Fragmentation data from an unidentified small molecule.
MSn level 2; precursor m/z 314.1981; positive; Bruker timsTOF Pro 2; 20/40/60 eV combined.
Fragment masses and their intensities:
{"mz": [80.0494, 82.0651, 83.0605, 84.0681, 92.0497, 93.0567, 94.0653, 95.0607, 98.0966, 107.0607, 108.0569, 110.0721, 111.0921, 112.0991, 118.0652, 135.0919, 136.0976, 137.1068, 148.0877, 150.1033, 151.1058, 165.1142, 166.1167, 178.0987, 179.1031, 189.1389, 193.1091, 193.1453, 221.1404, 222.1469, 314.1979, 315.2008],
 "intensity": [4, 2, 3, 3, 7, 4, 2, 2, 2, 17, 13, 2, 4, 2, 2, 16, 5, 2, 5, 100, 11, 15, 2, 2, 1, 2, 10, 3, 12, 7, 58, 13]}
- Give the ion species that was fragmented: [M+H]+
- What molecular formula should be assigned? C17H23N5O
- Please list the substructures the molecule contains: lactam; tertiary amine; pyridine; pyrazole
- Structure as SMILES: CCN(Cc1ccccn1)C1CCCN(c2cnn(C)c2)C1=O
- Known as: 3-{ethyl[(pyridin-2-yl)methyl]amino}-1-(1-methyl-1H-pyrazol-4-yl)piperidin-2-one
